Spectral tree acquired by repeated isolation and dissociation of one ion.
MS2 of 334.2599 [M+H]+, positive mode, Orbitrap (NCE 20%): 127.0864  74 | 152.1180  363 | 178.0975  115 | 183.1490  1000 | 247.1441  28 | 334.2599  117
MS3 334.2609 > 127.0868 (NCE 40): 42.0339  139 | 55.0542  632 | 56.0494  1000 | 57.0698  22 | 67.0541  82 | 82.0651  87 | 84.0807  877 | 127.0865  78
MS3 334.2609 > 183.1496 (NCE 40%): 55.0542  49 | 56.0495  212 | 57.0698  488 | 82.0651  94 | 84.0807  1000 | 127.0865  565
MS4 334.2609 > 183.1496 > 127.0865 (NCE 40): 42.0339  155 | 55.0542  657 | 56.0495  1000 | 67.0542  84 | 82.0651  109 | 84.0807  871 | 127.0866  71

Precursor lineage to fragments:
C18H32N5O+ -(C12H21N3)-> C6H11N2O+
C18H32N5O+ -(C8H13N3)-> C10H19N2O+ -(C4H8)-> C6H11N2O+
{"formula": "C18H31N5O", "smiles": "CN(C)c1cccc(CNC(=O)NC2CCN(C(C)(C)C)CC2)n1"}
